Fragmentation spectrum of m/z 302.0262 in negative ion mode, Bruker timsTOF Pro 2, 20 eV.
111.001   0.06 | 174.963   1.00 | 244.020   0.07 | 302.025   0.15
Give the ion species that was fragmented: [M-H]-. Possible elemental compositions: C9H8F2N5O3P (+0.6 ppm), C12H14ClNO4S (+0.9 ppm), C10H7F6NO3 (+1.5 ppm), C13H9F4NOS (-2.1 ppm), C9H11FN5O2PS (-6.7 ppm); 62 CHNOPSFCl formulas within 10 ppm. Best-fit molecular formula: C12H14ClNO4S. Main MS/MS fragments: 244.020 C10H11ClNO2S-, 174.963 C6H4ClO2S-, 111.001 C6H4Cl-. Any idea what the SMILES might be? S(=O)(=O)(c1ccc(Cl)cc1)N(CC(=O)O)CC1CC1.
